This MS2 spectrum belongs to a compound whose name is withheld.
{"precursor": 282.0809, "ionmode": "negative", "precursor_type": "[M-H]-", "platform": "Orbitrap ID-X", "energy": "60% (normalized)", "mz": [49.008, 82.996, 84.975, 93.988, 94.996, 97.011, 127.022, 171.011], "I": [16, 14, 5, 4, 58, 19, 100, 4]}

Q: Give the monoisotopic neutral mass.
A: 283.0878
Q: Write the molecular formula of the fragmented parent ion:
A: C13H16NO4S-
Q: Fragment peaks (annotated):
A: 127.022 C6H7OS-; 97.011 C5H5S-; 94.996 C5H3S-
Q: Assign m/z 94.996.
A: C5H3S-
Q: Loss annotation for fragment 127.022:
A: C7H9NO3
Q: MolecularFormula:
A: C13H17NO4S
Q: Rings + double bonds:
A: 6
Q: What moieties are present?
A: carboxylic acid, amide, methoxy, piperidine, thiophene
Q: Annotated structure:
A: s1ccc(COC)c1C(=O)N1CCCC(C(=O)O)C1
